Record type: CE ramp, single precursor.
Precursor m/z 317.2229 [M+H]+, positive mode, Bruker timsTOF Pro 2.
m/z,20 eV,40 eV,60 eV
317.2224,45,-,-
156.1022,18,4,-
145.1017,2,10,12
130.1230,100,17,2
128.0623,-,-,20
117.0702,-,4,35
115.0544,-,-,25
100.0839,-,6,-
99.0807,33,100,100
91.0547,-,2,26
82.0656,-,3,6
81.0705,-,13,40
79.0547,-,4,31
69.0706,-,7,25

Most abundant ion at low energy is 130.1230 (C7H16NO+); at high energy it is 99.0807 (C6H11O+).
Question: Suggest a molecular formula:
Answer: C19H28N2O2
Question: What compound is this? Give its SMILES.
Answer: c1cccc2c1CC(CCNC(=O)N(C)CC1CCOCC1)C2
